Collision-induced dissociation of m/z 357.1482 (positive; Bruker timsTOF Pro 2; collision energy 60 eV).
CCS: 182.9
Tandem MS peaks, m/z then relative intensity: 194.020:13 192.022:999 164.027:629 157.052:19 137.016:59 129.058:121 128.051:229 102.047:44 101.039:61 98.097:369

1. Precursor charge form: [M+H]+
2. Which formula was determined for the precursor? C19H22ClN4O+
3. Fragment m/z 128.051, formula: C9H6N+
4. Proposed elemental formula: C19H21ClN4O
5. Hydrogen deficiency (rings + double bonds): 11
6. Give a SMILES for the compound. n1cccn1CC1CCN(C(=O)c2c(C)[nH]c3ccc(Cl)cc23)CC1
7. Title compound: 5-chloro-2-methyl-3-{4-[(1H-pyrazol-1-yl)methyl]piperidine-1-carbonyl}-1H-indole
